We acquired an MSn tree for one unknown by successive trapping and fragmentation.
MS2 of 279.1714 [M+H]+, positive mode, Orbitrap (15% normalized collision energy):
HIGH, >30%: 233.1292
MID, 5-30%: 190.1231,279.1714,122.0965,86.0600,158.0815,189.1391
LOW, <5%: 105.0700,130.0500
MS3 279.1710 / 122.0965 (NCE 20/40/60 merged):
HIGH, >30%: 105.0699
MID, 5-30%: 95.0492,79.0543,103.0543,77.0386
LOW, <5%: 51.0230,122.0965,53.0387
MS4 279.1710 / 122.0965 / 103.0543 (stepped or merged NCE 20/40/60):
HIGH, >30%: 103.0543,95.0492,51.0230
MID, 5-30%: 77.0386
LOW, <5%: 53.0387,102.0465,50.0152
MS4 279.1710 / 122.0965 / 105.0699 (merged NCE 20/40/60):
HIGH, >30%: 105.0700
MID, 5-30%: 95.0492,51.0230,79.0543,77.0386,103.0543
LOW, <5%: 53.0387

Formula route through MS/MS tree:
C15H23N2O3+, minus C7H11NO3 gives C8H12N+, minus H5N gives C8H7+
C15H23N2O3+, minus C7H11NO3 gives C8H12N+, minus H3N gives C8H9+
1. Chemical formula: C15H22N2O3
2. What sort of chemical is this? Amino acids, peptides, and analogues
3. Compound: santacruzamate A
4. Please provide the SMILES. CCOC(=O)NCCCC(=O)NCCc1ccccc1
